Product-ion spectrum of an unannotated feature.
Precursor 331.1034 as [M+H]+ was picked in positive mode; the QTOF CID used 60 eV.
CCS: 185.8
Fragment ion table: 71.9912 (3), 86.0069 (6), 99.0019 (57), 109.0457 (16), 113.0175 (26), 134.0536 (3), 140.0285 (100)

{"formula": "C16H15FN4OS", "smiles": "C(#N)c1c(C)nsc1NC(=O)NC1CC(c2ccc(F)cc2)C1", "name": "1-(4-cyano-3-methyl-1,2-thiazol-5-yl)-3-[(1r,3r)-3-(4-fluorophenyl)cyclobutyl]urea"}
